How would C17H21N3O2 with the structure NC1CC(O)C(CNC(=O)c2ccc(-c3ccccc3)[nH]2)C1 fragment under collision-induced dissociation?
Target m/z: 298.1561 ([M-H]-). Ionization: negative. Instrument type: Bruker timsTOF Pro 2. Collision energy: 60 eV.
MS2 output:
high, > 30 %: 142.0663	115.0556. mid, 5–30 %: 167.0609. low, ≤ 5 %: 140.0500.
